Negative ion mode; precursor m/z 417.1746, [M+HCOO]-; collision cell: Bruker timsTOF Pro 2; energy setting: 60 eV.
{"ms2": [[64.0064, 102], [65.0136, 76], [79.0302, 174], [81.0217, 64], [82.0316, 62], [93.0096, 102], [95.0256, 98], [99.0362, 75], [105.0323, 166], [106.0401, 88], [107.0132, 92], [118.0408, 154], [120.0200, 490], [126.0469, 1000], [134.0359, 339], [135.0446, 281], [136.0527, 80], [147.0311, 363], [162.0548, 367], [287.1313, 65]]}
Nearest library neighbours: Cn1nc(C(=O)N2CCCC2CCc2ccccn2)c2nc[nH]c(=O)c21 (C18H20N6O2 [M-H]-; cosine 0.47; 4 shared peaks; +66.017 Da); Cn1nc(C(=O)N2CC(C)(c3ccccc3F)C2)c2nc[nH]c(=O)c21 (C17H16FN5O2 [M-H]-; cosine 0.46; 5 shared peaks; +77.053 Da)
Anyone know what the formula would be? C20H22F2N4O
Assign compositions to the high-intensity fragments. 147.0311 C6H3N4O-; 134.0359 C6H4N3O-; 126.0469 C5H5FN3-; 120.0200 C5H2N3O-; 79.0302 C4H3N2-
What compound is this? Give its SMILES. Cn1ncc(NC(=O)NCC(C)(C)c2ccc3ccccc3c2)c1C(F)F
